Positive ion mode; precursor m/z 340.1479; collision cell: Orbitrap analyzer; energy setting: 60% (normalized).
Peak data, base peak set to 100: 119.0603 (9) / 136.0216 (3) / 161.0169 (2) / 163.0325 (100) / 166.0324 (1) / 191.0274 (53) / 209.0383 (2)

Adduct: [M+H]+
Elemental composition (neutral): C19H21N3OS
Report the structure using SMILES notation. Cc1ccc2c(N)c(C(=O)Nc3ccc(C(C)(C)C)cc3)sc2n1
